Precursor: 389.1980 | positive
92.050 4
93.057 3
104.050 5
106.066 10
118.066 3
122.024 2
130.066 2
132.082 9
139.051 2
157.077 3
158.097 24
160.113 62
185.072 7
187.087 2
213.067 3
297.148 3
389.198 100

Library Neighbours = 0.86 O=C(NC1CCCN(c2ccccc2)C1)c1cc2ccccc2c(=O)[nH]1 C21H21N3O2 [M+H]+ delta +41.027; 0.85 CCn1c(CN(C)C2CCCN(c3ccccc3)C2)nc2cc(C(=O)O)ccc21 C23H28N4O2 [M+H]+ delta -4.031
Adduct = [M+H]+
Neutral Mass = 388.1899
Candidate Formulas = C11H27F2N8O3P (-1.2 ppm), C23H24N4O2 (+2.1 ppm), C15H25F5N4O2 (+2.5 ppm), C14H34Cl2N6S (-9.1 ppm); 88 CHNOPSFCl formulas within 10 ppm
Formula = C23H24N4O2
Fragments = 213.067 C12H9N2O2+; 185.072 C11H9N2O+; 160.113 C11H14N+; 158.097 C11H12N+; 132.082 C9H10N+; 106.066 C7H8N+; 104.050 C7H6N+; 92.050 C6H6N+
Smiles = c1ccc(OCc2ccncc2)c(C(=O)NC2CCN(c3ccccc3)CC2)n1
Instrument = Bruker timsTOF Pro 2
Collision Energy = 20/40/60 eV combined
Ccs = 190.7
